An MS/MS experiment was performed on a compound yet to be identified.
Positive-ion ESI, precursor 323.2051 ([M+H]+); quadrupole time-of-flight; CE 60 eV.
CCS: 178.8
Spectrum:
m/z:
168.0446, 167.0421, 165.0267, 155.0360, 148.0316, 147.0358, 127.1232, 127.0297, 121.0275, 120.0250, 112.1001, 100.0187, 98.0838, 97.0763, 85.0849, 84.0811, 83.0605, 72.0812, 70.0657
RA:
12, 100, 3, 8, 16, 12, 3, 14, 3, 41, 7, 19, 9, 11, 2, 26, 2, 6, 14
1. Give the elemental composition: C17H24F2N4
2. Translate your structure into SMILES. CCN1CCN(CC(C)CNc2c(F)cc(C#N)cc2F)CC1
